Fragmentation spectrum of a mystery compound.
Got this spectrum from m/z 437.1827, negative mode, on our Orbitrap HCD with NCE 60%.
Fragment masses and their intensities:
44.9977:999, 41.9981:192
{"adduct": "[M+HCOO]-", "neutral_mass": "392.1848", "precursor_ion": "C23H25N4O5-", "fragments": "41.9981 CNO-", "diagnostic_ions": "41.9981 = cyanate", "formula": "C22H24N4O3", "rdbe": "13", "groups": "amide, urea, benzene ring", "smiles": "CN(Cc1ccc(C(=O)NC2CC2)cc1)C(=O)c1cccc(N2CCNC2=O)c1"}
